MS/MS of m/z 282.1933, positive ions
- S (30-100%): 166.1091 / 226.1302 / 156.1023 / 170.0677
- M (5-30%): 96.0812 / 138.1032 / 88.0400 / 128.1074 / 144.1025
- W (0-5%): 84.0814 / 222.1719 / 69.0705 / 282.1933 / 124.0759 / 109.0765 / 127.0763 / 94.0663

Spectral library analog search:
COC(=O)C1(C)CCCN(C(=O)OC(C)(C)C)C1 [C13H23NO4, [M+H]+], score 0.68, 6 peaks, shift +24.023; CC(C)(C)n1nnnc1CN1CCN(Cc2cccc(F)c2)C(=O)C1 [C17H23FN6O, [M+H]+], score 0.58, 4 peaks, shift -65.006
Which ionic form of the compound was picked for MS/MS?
[M+H]+
Formulas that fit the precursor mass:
C11H28N3O3P (-2.9 ppm), C13H23N5O2 (+3.0 ppm), C8H24ClN9 (+6.1 ppm); 8 CHNOPSFCl formulas within 10 ppm
Best-fit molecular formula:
C13H23N5O2
Which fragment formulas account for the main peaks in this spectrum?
226.1302 C9H16N5O2+, 170.0677 C5H8N5O2+, 166.1091 C7H12N5+, 156.1023 C8H14NO2+, 144.1025 C7H14NO2+, 128.1074 C7H14NO+, 96.0812 C6H10N+, 88.0400 C3H6NO2+
Propose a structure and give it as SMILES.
C=CC(C)C(NCc1nnnn1C(C)(C)C)C(=O)OC
MS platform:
Bruker timsTOF Pro 2
Which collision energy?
20 eV
CCS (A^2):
236.2
